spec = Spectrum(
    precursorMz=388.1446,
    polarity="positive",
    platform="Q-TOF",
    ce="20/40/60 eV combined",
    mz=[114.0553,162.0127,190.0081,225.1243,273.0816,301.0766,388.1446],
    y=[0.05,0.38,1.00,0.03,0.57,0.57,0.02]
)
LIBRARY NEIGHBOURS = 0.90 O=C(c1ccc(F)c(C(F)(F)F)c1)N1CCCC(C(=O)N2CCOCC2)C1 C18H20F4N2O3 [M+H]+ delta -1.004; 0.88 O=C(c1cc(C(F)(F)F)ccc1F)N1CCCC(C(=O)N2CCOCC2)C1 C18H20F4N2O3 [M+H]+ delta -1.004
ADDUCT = [M+H]+
FORMULA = C18H21N5O3S
FRAGMENTS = 301.0766 C14H13N4O2S+, 273.0816 C13H13N4OS+, 190.0081 C8H4N3OS+, 162.0127 C7H4N3S+, 114.0553 C5H8NO2+
RDBE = 11
NAME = 4-{1-[2-(pyrimidin-2-yl)-1,3-thiazole-5-carbonyl]piperidine-2-carbonyl}morpholine
SMILES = O=C(C1CCCCN1C(=O)c1cnc(-c2ncccn2)s1)N1CCOCC1
